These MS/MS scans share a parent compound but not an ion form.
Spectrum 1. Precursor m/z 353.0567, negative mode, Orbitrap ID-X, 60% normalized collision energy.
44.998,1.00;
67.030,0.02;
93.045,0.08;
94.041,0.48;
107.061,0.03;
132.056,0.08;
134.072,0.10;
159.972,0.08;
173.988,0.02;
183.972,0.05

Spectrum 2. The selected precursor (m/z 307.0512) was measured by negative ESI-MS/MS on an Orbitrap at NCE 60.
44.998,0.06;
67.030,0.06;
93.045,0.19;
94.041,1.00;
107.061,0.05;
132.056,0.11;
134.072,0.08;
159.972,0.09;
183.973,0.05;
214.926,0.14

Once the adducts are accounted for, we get 308.0585 from 353.0567 as [M+HCOO]-, 308.0585 from 307.0512 as [M-H]-.
{"formula": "C14H14Cl2N4", "fragments": "from the [M-H]- precursor, 159.972 C6H4Cl2N-; 134.072 C7H8N3-; 132.056 C7H6N3-; 94.041 C4H4N3-; 93.045 C5H5N2-", "smiles": "Clc1ccc(N2CCC(Nc3cnccn3)C2)cc1Cl"}
